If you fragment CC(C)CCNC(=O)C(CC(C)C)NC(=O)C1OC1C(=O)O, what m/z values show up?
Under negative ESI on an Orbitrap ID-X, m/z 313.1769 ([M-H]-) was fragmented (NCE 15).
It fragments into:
87.0083 55
112.1128 5
128.1076 26
129.0916 4
140.1077 5
184.1701 100
196.1700 15
213.1965 9
225.1601 16
225.1964 77
241.1913 49
251.1755 22
269.1860 47
285.1809 8
295.1650 4
313.1757 59
